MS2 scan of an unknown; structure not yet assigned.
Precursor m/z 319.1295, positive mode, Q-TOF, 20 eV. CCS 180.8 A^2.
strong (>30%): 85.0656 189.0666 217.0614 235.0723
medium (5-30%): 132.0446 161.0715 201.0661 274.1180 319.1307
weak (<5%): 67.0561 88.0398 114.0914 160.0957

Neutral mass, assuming [M+H]+: 319.1295 - 1.0073 = 318.1222 Da.
Formula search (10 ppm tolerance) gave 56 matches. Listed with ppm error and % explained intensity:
C9H18N8O3S -0.1 ppm, 98%
C9H24ClN4O4P -0.5 ppm, 93%
C8H20ClFN6O4 +1.1 ppm, 93%
C16H18N2O5 +2.0 ppm, 98%
C17H14N6O -2.2 ppm, 94%
Rather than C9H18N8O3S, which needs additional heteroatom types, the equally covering C16H18N2O5 is selected (+2.0 ppm, RDBE 9).
Given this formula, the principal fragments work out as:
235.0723 C11H11N2O4+, loss of C5H8O
217.0614 C11H9N2O3+, loss of C5H10O2
201.0661 C11H9N2O2+, loss of C5H10O3
189.0666 C10H9N2O2+, loss of C6H10O3
161.0715 C9H9N2O+, loss of C7H10O4
132.0446 C8H6NO+, loss of C8H13NO4
88.0398 C3H6NO2+, loss of C13H13NO3
85.0656 C5H9O+, loss of C11H10N2O4
67.0561 C5H7+, loss of C11H12N2O5
Observed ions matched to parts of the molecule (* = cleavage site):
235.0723 *N(CC(=O)O)C(=O)COc1ccc(C#N)cc1
217.0614 *C(=O)CN(*)C(=O)COc1ccc(C#N)cc1
189.0666 *CN(*)C(=O)COc1ccc(C#N)cc1
132.0446 *COc1ccc(C#N)cc1
Formula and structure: C16H18N2O5; N#Cc1ccc(OCC(=O)N(CC(=O)O)C2CCOCC2)cc1
